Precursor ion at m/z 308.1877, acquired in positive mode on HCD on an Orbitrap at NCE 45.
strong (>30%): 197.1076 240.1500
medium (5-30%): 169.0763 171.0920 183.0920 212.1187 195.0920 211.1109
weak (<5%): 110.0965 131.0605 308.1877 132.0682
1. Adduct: [M+H]+
2. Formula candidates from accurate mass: C15H22FN5O (-1.4 ppm), C18H21N5 (+2.4 ppm), C10H22F5N5 (+2.9 ppm), C14H29NO4S (-4.3 ppm); 8 CHNOPSFCl formulas within 5 ppm
3. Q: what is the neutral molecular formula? C18H21N5
4. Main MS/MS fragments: 240.1500 C15H18N3+; 197.1076 C13H13N2+; 169.0763 C11H9N2+
5. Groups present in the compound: tertiary amine, pyridine, piperidine, pyrazole
6. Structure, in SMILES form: C1CN(CCn2cccn2)CCC1c1ccc2cccnc2n1
